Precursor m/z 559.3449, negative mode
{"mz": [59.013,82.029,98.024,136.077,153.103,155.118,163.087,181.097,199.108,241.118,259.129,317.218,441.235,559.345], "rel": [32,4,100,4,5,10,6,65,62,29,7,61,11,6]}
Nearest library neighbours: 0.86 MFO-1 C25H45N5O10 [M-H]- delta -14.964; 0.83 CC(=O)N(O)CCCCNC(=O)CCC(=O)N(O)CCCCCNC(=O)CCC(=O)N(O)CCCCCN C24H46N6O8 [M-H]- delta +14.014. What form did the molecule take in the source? [M-H]-. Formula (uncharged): C25H48N6O8. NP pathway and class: Fatty acids / Fatty amides. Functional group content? amide; primary amine. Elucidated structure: CC(=O)N(O)CCCCCNC(=O)CCC(=O)N(O)CCCCCNC(=O)CCC(=O)N(O)CCCCCN. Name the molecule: deferoxamine. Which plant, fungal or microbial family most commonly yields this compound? Streptomycetaceae. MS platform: Orbitrap ID-X. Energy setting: stepped or merged NCE 20/30/60.
